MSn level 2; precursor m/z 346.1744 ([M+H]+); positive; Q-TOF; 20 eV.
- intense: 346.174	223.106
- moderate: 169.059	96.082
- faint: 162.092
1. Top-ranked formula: C16H22F3N3O2
2. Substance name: 2-{4-[(3-methoxyphenyl)amino]piperidin-1-yl}-N-(2,2,2-trifluoroethyl)acetamide
3. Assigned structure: COc1cccc(NC2CCN(CC(=O)NCC(F)(F)F)CC2)c1
